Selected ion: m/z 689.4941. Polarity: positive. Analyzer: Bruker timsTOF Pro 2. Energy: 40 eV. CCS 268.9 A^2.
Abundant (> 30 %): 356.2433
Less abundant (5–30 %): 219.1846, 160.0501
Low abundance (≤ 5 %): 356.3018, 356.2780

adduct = [2M+Na]+
formula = C18H31N5O
fragments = 356.2433 C18H31N5NaO+; 160.0501 C8H6N3O+
smiles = C1CN(CC2CCCCC2)CCN(C(=O)NCCn2cccn2)C1
